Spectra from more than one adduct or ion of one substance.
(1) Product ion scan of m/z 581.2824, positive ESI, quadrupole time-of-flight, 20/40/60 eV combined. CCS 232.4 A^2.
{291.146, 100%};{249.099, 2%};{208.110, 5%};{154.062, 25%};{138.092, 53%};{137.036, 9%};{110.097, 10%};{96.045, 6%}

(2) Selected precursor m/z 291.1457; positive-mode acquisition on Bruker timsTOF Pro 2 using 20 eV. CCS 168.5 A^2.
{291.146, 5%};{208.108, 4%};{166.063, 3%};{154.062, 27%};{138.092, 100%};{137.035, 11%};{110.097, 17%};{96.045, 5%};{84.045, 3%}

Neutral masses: 290.1376 from 581.2824 as [2M+H]+, 290.1384 from 291.1457 as [M+H]+.
formula: C14H18N4O3
fragments: from the [2M+H]+ precursor, 291.146 C14H19N4O3+; 154.062 C6H8N3O2+; 138.092 C8H12NO+; 137.036 C6H5N2O2+; 110.097 C7H12N+
smiles: COc1cnc(C(=O)NC2CC(=O)N(C3CC3C)C2)nc1
